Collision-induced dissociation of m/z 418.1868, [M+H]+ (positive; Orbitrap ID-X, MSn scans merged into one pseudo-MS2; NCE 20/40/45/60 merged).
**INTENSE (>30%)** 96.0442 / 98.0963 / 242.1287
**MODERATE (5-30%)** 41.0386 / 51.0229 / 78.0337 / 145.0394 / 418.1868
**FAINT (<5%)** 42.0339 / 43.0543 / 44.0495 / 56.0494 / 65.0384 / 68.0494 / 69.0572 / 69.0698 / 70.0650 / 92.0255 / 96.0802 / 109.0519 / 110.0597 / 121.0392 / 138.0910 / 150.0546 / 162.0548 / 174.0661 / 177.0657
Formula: C23H23N5O3
Fragments: 242.1287 C14H16N3O+, 145.0394 C8H5N2O+, 98.0963 C6H12N+
Smiles: COc1ccc2c(=O)n(CC3CCN(c4cc(=O)n5ccccc5n4)CC3)cnc2c1
